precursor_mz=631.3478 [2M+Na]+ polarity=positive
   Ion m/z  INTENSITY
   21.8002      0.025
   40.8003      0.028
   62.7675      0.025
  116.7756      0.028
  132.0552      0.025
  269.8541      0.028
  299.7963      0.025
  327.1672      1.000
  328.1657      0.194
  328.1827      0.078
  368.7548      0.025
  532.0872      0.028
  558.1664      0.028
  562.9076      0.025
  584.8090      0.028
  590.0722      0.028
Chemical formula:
C17H24N2O3
How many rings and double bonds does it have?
7
Instrument:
Bruker timsTOF Pro 2
CE:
60 eV
CCS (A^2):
243.5
